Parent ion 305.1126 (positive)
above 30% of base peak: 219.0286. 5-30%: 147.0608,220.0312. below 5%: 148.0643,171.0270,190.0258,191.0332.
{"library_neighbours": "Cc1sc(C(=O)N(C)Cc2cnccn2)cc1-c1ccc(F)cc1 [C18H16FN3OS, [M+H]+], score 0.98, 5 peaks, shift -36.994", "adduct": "[M+H]+", "formula": "C16H17FN2OS", "fragments": "219.0286 C12H8FOS+, 191.0332 C11H8FS+", "smiles": "Cc1sc(C(=O)N2CCC(N)C2)cc1-c1ccc(F)cc1", "instrument": "Bruker timsTOF Pro 2", "collision_energy": "40 eV", "ccs": "174.2"}
